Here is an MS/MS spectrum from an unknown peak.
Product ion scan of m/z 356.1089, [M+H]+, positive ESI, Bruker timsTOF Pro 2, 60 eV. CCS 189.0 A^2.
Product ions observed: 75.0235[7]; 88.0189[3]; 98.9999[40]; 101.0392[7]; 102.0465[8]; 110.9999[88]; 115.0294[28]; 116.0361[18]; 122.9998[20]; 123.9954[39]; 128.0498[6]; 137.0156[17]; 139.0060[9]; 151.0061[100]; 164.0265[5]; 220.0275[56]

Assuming [M+H]+, what neutral mass results? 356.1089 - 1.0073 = 355.1016 Da.
Mass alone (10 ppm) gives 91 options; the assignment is C15H16ClF2N5O, error +1.3 ppm, RDBE 9.
Interpreting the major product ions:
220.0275 C10H7ClN3O+, loss of C5H10F2N2
110.9999 C6H4Cl+, loss of C9H13F2N5O
88.0189 C3H3FNO+, loss of C12H14ClFN4
Note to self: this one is Cc1nn(-c2cccc(Cl)c2)nc1C(=O)N1CCNCC1C(F)F, C15H16ClF2N5O.
Other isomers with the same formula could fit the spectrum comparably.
